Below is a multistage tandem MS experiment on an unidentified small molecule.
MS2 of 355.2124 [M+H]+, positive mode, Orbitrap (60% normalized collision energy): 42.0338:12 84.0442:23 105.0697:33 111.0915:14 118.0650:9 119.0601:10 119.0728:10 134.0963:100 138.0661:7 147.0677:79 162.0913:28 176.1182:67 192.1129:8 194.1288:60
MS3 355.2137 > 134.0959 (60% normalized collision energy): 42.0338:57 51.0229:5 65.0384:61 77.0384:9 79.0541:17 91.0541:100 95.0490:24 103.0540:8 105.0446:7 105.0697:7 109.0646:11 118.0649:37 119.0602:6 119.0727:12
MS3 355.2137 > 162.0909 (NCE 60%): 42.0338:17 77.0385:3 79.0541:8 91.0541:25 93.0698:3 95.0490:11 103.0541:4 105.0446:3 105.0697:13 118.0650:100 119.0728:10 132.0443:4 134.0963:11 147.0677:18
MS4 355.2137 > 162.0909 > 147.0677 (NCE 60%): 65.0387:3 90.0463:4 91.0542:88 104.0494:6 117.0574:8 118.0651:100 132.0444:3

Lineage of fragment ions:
C20H27N4O2+ -(C11H15N3O2)-> C9H12N+
C20H27N4O2+ -(C10H15N3O)-> C10H12NO+ -(CH3)-> C9H9NO+
Formula: C20H26N4O2
Name: N-METHYL-2-[4-METHYL-6-OXO-2-(PIPERIDIN-1-YL)-1,6-DIHYDROPYRIMIDIN-1-YL]-N-(3-METHYLPHENYL)ACETAMIDE
Smiles: Cc1cccc(N(C)C(=O)Cn2c(N3CCCCC3)nc(C)cc2=O)c1
